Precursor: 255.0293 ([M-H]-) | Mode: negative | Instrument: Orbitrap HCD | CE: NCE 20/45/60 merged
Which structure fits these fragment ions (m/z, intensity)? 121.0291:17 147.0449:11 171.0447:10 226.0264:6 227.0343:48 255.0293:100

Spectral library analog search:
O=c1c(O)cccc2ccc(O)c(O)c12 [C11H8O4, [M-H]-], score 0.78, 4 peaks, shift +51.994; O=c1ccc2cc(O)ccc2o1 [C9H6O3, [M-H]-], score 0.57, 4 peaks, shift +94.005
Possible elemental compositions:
C7H11ClF2N4S (+1.9 ppm), C14H8O5 (-2.3 ppm), C15H9FOS (+3.0 ppm), C8H17O3PS2 (+3.5 ppm); 14 CHNOPSFCl formulas within 5 ppm
Candidate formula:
C14H8O5
Losses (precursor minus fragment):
CO (carbon monoxide) to 227.0343
Biosynthetic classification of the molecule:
Polyketides > Polycyclic aromatic polyketides
Functional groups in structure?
ketone, phenol, benzene ring
Enter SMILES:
O=C1c2ccccc2C(=O)c2c(O)c(O)cc(O)c21
Identify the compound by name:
Purpurin
Source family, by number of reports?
Rubiaceae
